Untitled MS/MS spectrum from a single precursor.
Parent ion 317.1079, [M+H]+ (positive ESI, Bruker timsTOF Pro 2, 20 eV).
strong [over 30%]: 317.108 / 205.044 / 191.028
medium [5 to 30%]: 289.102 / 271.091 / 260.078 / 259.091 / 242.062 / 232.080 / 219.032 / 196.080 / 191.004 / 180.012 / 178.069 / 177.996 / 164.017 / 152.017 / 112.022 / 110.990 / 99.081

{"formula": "C15H16N4O2S", "groups": "furan; thiazole", "smiles": "CCC1(Cn2cc(-c3csc(-c4ccoc4)n3)nn2)COC1", "name": "1-[(3-ethyloxetan-3-yl)methyl]-4-[2-(furan-3-yl)-1,3-thiazol-4-yl]-1H-1,2,3-triazole"}
